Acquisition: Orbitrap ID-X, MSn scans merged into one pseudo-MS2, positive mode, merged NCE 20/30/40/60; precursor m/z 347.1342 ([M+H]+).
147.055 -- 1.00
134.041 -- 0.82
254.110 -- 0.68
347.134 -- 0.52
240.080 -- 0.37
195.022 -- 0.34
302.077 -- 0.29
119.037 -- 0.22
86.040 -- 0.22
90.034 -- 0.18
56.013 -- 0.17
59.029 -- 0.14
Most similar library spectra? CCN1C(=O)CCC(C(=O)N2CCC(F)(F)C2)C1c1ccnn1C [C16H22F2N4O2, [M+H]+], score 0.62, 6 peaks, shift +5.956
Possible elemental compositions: C11H19ClN8O3 (+0.2 ppm), C10H19N8O4P (+0.7 ppm), C14H20F2N4O2S (-1.7 ppm), C13H24F2O6S (+2.2 ppm), C15H21F2N2O3P (+3.3 ppm); 35 CHNOPSFCl formulas within 5 ppm
Top-ranked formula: C14H20F2N4O2S
Output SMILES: c1cc(NC(=O)N2CCC(F)(F)C2)ccc1S(=O)(=NC)N(C)C
Name: 3,3-difluoro-N-[4-(trimethyl-S-aminosulfonimidoyl)phenyl]pyrrolidine-1-carboxamide
